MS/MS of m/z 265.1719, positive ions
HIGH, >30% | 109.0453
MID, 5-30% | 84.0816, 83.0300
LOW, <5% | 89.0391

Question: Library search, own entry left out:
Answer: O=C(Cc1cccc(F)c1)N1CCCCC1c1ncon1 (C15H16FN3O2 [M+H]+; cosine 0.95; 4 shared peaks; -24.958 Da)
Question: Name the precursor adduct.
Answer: [M+H]+
Question: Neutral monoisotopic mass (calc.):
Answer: 264.1638
Question: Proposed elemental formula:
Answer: C15H21FN2O
Question: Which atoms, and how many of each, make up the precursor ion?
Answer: C15H22FN2O+
Question: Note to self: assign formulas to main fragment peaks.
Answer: 109.0453 C7H6F+; 84.0816 C5H10N+
Question: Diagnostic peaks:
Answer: 109.0453 = fluorobenzyl
Question: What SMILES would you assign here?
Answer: CCC(NC1CCCCNC1=O)c1ccccc1F
Question: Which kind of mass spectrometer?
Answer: Bruker timsTOF Pro 2
Question: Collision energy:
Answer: 60 eV
Question: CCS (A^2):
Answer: 159.1
